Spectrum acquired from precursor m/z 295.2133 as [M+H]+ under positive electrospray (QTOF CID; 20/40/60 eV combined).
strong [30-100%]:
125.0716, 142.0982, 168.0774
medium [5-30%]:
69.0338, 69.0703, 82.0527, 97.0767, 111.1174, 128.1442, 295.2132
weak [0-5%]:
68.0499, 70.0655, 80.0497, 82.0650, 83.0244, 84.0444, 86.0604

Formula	C15H26N4O2
Smiles	CCC1(CNC(=O)NCCCc2nc(C)no2)CCCC1
